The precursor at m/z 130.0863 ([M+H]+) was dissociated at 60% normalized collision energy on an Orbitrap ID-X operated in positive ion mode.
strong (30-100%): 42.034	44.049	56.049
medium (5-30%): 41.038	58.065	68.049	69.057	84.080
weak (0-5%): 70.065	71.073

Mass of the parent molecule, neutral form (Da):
129.0790
Formula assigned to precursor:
C6H12NO2+
Fragment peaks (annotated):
84.080 C5H10N+, 68.049 C4H6N+, 56.049 C3H6N+, 44.049 C2H6N+, 42.034 C2H4N+
Which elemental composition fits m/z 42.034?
C2H4N+
Losses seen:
CH2O2 (formic acid (or H2O + CO)) to 84.080
State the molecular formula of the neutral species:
C6H11NO2
DBE:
2
Class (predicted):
Organic acids and derivatives / Carboxylic acids and derivatives
Notes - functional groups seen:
carboxylic acid, tertiary amine
SMILES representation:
CN(C)C1(C(=O)O)CC1
